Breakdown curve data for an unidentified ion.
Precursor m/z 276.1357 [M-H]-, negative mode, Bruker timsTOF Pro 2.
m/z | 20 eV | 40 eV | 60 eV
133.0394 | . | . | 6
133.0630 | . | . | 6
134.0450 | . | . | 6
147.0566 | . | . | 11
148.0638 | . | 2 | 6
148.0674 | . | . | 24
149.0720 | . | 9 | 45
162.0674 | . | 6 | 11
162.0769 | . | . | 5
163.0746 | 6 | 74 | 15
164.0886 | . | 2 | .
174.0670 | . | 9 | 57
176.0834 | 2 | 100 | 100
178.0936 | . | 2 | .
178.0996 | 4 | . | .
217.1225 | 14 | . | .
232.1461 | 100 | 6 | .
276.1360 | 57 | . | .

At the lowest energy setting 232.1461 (C13H18N3O-) is the base peak; at the highest, 176.0834 (C9H10N3O-) is.
{"fragments": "232.1461 C13H18N3O-; 176.0834 C9H10N3O-; 174.0670 C9H8N3O-; 162.0674 C8H8N3O-; 149.0720 C8H9N2O-; 147.0566 C8H7N2O-", "formula": "C14H19N3O3", "smiles": "COc1c(C)nc(C2CC2)nc1N1CCC(C(=O)O)C1"}
